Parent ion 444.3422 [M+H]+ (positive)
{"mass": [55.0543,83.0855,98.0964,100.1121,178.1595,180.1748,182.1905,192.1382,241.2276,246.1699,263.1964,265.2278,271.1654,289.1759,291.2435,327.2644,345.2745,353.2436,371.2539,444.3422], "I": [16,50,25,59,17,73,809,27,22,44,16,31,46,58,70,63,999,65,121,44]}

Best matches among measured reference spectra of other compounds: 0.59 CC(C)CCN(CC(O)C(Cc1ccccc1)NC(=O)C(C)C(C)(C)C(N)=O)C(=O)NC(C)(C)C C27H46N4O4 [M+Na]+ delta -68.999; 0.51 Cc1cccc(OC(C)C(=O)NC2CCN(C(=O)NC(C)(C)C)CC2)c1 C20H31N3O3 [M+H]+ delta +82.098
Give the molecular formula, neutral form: C23H45N3O5
Rings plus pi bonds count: 3
Translate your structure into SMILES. CC(C)(C)NC(=O)N(CCCCCCN1CC(O)C(O)C(O)C1CO)C1CCCCC1
Instrument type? Orbitrap ID-X
Which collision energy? 30% (normalized)
